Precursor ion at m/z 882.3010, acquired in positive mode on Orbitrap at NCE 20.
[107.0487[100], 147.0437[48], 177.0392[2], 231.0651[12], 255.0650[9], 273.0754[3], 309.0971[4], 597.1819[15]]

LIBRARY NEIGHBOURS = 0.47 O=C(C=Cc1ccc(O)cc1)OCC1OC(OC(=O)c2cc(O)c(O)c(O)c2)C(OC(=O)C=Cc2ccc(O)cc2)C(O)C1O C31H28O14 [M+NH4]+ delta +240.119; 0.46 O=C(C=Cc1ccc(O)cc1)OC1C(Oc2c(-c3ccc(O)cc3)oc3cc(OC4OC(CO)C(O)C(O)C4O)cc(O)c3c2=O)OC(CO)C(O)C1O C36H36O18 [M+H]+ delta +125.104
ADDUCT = [M+NH4]+
NEUTRAL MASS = 864.2688
FORMULA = C40H48O21
FRAGMENTS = 597.1819 C27H33O15+; 231.0651 C13H11O4+; 147.0437 C9H7O2+; 107.0487 C7H7O+
DIAGNOSTIC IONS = 147.0437 = coumaroyl acylium; 107.0487 = hydroxybenzyl
SMILES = CC(C)CC1(C(=O)OCc2ccc(OC3OC(CO)C(O)C(O)C3O)cc2)CC(=O)OC(C(=O)O)CC(=O)OCC2OC(O1)C(OC(=O)C=Cc1ccc(O)cc1)C(O)C2O
